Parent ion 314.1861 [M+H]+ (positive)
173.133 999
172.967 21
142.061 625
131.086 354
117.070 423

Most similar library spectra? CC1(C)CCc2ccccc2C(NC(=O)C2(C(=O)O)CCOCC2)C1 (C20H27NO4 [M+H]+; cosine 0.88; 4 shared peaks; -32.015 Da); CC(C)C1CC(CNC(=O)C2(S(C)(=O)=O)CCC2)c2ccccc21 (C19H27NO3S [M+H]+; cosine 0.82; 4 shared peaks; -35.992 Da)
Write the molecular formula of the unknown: C18H23N3O2
Which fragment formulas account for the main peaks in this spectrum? 173.133 C13H17+, 142.061 C5H8N3O2+, 117.070 C9H9+
Present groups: amide, benzene ring
SMILES: Cc1nnc(CC(=O)NC2CC(C)(C)CCc3ccccc32)o1
MS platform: Bruker timsTOF Pro 2
Energy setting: 20 eV
Collision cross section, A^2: 242.3
